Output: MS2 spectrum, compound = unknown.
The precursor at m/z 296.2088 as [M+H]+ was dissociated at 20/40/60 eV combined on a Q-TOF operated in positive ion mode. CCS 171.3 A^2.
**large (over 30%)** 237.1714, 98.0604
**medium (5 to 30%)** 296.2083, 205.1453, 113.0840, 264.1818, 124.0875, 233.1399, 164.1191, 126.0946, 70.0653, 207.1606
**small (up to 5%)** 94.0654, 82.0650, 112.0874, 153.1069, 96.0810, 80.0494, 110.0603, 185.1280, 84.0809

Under [M+H]+, neutral M equals 296.2088 - 1.0073 = 295.2015 Da.
Even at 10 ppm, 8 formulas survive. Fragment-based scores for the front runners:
C11H26FN5O3 -1.5 ppm, 61%
C14H25N5O2 +2.4 ppm, 93%
C12H30N3O3P -3.2 ppm, 69%
C13H30ClN3O2 -3.8 ppm, 52%
C13H29NO6 +6.9 ppm, 52%
Record: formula C14H25N5O2; mass accuracy +2.4 ppm; RDBE 5; chosen by fragment support.
Assign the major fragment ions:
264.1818 C13H22N5O+, loss of methanol (CH4O)
237.1714 C12H21N4O+, loss of C2H5NO
233.1399 C12H17N4O+, loss of C2H9NO
207.1606 C11H19N4+, loss of C3H7NO2
205.1453 C11H17N4+, loss of C3H9NO2
164.1191 C9H14N3+, loss of C5H12N2O2
124.0875 C6H10N3+, loss of C8H16N2O2
98.0604 C5H8NO+, loss of C9H18N4O
70.0653 C4H8N+, loss of C10H18N4O2; pyrrolinium (proline/pyrrolidine immonium)
Portions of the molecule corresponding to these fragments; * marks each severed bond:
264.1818 *CC1(C(=O)NC)CCCN1Cc1n[nH]c(C(C)C)n1
237.1714 *C1(COC)CCCN1Cc1n[nH]c(C(C)C)n1
233.1399 *CC1(C(*)=O)CCCN1Cc1n[nH]c(C(C)C)n1
207.1606 *CC1(*)CCCN1Cc1n[nH]c(C(C)C)n1
This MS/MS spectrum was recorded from CNC(=O)C1(COC)CCCN1Cc1n[nH]c(C(C)C)n1, which has the formula C14H25N5O2.
